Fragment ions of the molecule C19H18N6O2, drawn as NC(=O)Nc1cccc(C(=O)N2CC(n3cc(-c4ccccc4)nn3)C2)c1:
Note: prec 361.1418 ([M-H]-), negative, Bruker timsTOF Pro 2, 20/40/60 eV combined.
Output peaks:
mz <- c(89.041, 91.043, 115.055, 116.051, 134.059, 142.065, 161.072, 290.130, 361.142)
intensity <- c(28, 73, 79, 310, 26, 642, 102, 999, 782)
Collision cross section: 186.0
